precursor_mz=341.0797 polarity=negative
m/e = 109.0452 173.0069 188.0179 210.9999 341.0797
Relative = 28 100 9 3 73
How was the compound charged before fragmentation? [M-H]-. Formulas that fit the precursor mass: C15H19FN2O2S2 (-0.6 ppm), C13H13F3N6S (-1.4 ppm), C13H20ClFO7 (-3.5 ppm), C23H12F2O (+4.0 ppm); 52 CHNOPSFCl formulas within 5 ppm. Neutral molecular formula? C15H19FN2O2S2. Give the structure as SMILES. Cc1cc(S(=O)(=O)NCC(c2ccsc2)N(C)C)ccc1F. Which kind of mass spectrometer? Orbitrap ID-X. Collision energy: stepped or merged NCE 20/45/60.
